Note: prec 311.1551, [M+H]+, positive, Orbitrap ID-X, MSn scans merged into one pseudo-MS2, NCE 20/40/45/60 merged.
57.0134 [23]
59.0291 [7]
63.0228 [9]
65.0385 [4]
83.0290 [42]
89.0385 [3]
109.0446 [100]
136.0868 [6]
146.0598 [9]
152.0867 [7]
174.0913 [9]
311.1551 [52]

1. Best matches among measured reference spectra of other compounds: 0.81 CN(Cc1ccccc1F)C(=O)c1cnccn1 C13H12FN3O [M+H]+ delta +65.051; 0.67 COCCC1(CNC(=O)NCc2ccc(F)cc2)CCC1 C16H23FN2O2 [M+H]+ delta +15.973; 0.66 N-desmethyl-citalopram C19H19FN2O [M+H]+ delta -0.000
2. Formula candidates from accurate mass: C12H27N2O3PS (-0.6 ppm), C19H19FN2O (-1.0 ppm), C22H18N2 (+2.7 ppm); 16 CHNOPSFCl formulas within 5 ppm
3. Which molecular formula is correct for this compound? C19H19FN2O
4. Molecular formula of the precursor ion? C19H20FN2O+
5. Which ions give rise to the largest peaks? 174.0913 C11H12NO+, 152.0867 C9H11FN+, 146.0598 C9H8NO+, 109.0446 C7H6F+, 63.0228 C5H3+
6. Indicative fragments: 109.0446 = fluorobenzyl
7. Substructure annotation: tertiary amine; benzene ring; piperidine; aryl fluoride
8. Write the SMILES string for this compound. Fc1ccccc1CN1CCCC(c2nc3ccccc3o2)C1
